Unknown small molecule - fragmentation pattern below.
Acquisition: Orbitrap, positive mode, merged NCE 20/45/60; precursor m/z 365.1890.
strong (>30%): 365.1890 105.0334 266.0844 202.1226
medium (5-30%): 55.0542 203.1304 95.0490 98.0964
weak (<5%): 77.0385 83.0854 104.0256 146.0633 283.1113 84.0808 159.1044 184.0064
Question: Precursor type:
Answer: [M+H]+
Question: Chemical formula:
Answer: C19H28N2O3S
Question: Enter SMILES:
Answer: C1CCN(S(=O)(=O)c2ccc(C(=O)N3CCCCC3C)cc2)C(C)C1
